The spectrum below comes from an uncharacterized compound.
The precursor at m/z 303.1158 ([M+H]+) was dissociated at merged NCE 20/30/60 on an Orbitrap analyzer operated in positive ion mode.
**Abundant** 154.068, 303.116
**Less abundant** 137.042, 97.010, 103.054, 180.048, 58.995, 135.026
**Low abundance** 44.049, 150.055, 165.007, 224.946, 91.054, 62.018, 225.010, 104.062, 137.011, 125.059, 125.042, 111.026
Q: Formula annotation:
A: C16H18N2O2S
Q: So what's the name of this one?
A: N-(3-methoxyphenyl)-3-(thiophen-2-yl)pyrrolidine-1-carboxamide
Q: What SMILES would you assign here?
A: c1csc(C2CCN(C(=O)Nc3cccc(OC)c3)C2)c1
